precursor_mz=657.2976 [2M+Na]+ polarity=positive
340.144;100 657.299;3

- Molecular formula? C17H20FN3O2
- PRECURSOR_FORMULA: C34H40F2N6NaO4+
- Instrument: Bruker timsTOF Pro 2
- Collision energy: 20 eV
- Collision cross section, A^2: 272.4
